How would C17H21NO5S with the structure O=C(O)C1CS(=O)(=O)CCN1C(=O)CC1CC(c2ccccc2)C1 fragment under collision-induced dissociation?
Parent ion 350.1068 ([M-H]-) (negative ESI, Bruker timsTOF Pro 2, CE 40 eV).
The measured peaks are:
s (30-100%):
214.1241 [C14H16NO-]
m (5-30%):
108.0452 [C6H6NO-],110.0613 [C6H8NO-],157.0658 [C11H9O-]
w (0-5%):
171.0816 [C12H11O-],187.1128 [C13H15O-]
CCS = 185.0
